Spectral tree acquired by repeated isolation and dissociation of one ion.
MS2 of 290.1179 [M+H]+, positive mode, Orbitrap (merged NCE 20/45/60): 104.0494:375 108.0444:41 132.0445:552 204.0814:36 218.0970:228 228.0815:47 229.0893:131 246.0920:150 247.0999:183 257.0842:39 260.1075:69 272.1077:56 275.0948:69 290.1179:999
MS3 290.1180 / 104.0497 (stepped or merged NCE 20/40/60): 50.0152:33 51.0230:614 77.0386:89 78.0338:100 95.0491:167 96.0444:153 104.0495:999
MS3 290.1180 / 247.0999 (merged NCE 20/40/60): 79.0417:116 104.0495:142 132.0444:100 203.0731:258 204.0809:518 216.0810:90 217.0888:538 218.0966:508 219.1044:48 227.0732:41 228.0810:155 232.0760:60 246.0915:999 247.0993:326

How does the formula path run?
C19H16NO2+, minus C12H10O2 gives C7H6N+
C19H16NO2+, minus C2H3O gives C17H13NO+
1. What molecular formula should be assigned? C19H15NO2
2. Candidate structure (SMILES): COc1ccc2cc(C(=O)C=Cc3cccnc3)ccc2c1
